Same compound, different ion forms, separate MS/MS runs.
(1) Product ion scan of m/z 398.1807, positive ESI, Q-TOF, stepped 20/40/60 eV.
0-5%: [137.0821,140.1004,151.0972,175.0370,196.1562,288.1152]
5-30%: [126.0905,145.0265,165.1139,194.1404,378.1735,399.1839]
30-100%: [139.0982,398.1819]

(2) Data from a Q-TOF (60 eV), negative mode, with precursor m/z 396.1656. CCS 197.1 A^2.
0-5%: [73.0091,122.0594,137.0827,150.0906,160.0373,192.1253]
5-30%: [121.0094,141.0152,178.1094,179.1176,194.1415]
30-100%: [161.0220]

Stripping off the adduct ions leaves 397.1734 from 398.1807 as [M+H]+, 397.1729 from 396.1656 as [M-H]-.
Formula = C18H22F3N5O2
Fragments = from the [M+H]+ precursor, 378.1735 C18H22F2N5O2+; 194.1404 C9H16N5+; 165.1139 C8H13N4+; 145.0265 C7H4F3+; 139.0982 C6H11N4+
Smiles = CN(C)c1n[nH]c(C2CCN(C(=O)COc3cccc(C(F)(F)F)c3)CC2)n1
